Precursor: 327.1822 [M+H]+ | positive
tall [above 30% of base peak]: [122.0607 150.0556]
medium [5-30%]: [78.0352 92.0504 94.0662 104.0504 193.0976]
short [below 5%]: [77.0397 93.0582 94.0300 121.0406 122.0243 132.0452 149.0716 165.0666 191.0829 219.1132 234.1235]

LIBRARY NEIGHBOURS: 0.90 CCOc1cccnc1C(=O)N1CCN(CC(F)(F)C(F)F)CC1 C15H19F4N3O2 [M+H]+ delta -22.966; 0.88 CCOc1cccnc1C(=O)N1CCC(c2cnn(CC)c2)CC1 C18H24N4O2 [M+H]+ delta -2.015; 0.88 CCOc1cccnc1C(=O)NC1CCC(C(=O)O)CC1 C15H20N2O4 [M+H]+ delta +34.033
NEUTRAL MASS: 326.1743
FORMULA: C18H22N4O2
PRECURSOR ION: C18H23N4O2+
FRAGMENTS: 193.0976 C10H13N2O2+; 150.0556 C8H8NO2+; 132.0452 C8H6NO+; 122.0607 C7H8NO+; 104.0504 C7H6N+; 94.0662 C6H8N+; 92.0504 C6H6N+; 78.0352 C5H4N+
SMILES: CCOc1cccnc1C(=O)N1CCN(Cc2cccnc2)CC1
INSTRUMENT: Bruker timsTOF Pro 2
COLLISION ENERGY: 40 eV
CCS: 172.8
